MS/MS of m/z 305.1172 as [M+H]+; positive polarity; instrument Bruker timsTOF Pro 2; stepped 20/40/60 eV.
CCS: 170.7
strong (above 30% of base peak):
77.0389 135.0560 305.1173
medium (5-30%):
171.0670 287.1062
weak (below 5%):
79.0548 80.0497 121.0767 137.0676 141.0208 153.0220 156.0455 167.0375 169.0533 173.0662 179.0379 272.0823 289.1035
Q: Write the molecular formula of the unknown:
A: C15H17ClN4O
Q: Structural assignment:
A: CN(C)c1c(Cl)cccc1NC(=O)c1cc(C2CC2)[nH]n1
